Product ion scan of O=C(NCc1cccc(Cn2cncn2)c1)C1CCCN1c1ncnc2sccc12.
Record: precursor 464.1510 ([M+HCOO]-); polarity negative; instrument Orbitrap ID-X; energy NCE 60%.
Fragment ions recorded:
x <- c(41.9985, 44.9981, 68.0255, 135.0026, 144.0459, 149.0182, 150.0135, 176.0292, 202.0085, 202.0447, 204.0605, 230.0397)
relInt <- c(0.06, 0.50, 0.76, 1.00, 0.07, 0.22, 0.25, 0.83, 0.29, 0.06, 0.19, 0.05)
annotation <- c("CNO-", NA, "C2H2N3-", "C6H3N2S-", "C9H6NO-", "C7H5N2S-", "C6H4N3S-", "C8H6N3S-", "C9H4N3OS-", "C10H8N3S-", "C10H10N3S-", "C11H8N3OS-")
